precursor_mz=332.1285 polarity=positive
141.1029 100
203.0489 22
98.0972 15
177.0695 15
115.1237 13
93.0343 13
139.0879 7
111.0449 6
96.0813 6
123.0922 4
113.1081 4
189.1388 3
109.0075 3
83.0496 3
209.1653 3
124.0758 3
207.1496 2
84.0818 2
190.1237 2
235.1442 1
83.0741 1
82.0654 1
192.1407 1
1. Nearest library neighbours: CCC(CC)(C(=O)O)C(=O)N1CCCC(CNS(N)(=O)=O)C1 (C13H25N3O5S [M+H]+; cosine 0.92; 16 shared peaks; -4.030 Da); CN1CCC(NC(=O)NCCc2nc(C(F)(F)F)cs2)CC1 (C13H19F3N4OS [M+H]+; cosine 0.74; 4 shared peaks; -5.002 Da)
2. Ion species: [M+H]+
3. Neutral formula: C13H21N3O5S
4. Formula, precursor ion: C13H22N3O5S+
5. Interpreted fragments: 203.0489 C7H11N2O3S+; 141.1029 C7H13N2O+; 98.0972 C6H12N+
6. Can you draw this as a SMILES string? NS(=O)(=O)NCC1CCCN(C(=O)C2(C(=O)O)CC=CC2)C1
7. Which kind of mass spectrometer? Bruker timsTOF Pro 2
8. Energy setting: 40 eV
9. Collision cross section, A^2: 167.8
